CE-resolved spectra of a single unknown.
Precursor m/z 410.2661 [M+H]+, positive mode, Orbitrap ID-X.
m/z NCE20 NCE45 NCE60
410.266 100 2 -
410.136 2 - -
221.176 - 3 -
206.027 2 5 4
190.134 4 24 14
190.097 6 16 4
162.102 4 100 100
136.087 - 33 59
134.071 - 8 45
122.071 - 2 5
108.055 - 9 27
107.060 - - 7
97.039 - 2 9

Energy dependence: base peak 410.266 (C22H32N7O+) at low CE -> 162.102 (C9H12N3+) at high CE.
Formula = C22H31N7O
Smiles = Cc1cc(N2CCC(N(C)C(=O)C3CCCN(c4ncccn4)C3)CC2)nc(C)n1
